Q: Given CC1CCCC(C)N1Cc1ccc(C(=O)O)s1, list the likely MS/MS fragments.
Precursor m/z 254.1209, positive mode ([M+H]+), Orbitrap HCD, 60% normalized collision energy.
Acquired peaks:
Peak	ProductMz	relative abundance	assignment
1	113.0053	100	C5H5OS+
2	141.0002	97	C6H5O2S+
3	97.0103	57	C5H5S+
4	85.0103	21	C4H5S+
5	53.0383	12	C4H5+
6	44.9792	7
7	112.1118	7	C7H14N+
8	70.0648	3	C4H8N+
9	55.0540	3	C4H7+
10	68.9791	3
